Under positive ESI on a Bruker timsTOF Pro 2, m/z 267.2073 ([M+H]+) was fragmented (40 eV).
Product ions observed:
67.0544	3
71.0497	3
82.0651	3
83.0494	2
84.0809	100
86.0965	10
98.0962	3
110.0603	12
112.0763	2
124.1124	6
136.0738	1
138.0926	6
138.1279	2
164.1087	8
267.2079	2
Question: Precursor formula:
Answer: C15H27N2O2+
Question: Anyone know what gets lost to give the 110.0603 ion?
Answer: C9H19NO
Question: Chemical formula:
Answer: C15H26N2O2
Question: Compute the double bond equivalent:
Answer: 4
Question: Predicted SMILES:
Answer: CC1CCCN1C1CCN(C(=O)C2(O)CCC2)CC1
